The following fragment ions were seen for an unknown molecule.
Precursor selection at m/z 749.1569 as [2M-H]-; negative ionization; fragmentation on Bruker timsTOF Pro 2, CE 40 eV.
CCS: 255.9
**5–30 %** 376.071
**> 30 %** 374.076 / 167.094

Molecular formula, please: C16H17N5O2S2
Report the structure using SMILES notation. O=C(Cc1csc(-c2cccs2)n1)N1CCC(c2nc(=O)[nH][nH]2)CC1
